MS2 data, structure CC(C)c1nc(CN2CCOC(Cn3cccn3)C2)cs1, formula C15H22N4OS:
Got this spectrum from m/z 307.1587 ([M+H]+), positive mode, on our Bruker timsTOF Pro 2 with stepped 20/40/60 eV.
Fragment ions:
70.0653 (25)(C4H8N+) 70.9950 (254) 107.0608 (47)(C6H7N2+) 125.0714 (46)(C6H9N2O+) 140.0535 (838)(C7H10NS+) 142.0523 (52) 239.1222 (30)(C12H19N2OS+) 307.1594 (999)(C15H23N4OS+)
Collision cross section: 167.3
